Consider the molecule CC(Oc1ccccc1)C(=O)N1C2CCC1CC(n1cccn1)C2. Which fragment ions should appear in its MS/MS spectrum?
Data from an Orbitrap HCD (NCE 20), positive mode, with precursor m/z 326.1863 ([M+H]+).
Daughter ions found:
30-100%: 110.096 258.149 326.186 | 5-30%: 121.065 178.134 230.154 232.145 | 0-5%: 93.070 140.082 204.150 233.153 240.139
